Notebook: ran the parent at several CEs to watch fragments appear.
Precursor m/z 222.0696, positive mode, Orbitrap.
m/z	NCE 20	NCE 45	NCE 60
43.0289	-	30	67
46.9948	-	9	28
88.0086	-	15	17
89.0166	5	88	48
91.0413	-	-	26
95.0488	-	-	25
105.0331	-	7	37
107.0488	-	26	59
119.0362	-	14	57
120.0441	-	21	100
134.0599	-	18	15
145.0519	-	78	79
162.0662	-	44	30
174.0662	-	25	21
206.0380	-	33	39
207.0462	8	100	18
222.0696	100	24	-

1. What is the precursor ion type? [M+H]+
2. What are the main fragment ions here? 207.0462 C9H9N3OS+, 206.0380 C9H8N3OS+, 174.0662 C9H8N3O+, 162.0662 C8H8N3O+, 107.0488 C7H7O+, 105.0331 C7H5O+, 95.0488 C6H7O+, 46.9948 CH3S+
3. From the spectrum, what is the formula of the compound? C10H11N3OS
4. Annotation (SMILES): COc1ccccc1-c1nc(SC)n[nH]1
